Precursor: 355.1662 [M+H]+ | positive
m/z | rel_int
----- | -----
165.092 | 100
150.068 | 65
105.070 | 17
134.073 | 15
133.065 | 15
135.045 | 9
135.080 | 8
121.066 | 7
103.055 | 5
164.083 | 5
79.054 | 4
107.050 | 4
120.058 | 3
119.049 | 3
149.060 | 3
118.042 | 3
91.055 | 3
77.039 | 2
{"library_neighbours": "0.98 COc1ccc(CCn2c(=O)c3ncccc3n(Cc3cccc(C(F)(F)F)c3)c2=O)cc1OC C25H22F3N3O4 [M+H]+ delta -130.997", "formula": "C20H22N2O4", "fragments": "165.092 C10H13O2+; 150.068 C9H10O2+; 105.070 C8H9+", "diagnostic_ions": "121.066 = methoxybenzyl, 107.050 = hydroxybenzyl", "smiles": "COc1ccc(CCN(C)C(=O)COc2cccc(C#N)c2)cc1OC", "instrument": "Bruker timsTOF Pro 2", "collision_energy": "40 eV", "ccs": "179.3"}
